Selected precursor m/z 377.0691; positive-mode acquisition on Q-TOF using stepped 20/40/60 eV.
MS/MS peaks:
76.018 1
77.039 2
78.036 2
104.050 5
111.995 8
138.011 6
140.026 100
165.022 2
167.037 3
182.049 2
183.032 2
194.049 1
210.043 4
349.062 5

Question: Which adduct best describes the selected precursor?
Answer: [M+H]+
Question: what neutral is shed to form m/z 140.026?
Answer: C9H8ClN5O
Question: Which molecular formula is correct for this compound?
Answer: C16H14Cl2N6O
Question: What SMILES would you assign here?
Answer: CC(NC(=O)Cn1nnc(-c2ccc(Cl)cc2)n1)c1ccc(Cl)cn1
Question: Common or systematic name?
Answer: 2-[5-(4-chlorophenyl)-2H-1,2,3,4-tetrazol-2-yl]-N-[(1S)-1-(5-chloropyridin-2-yl)ethyl]acetamide
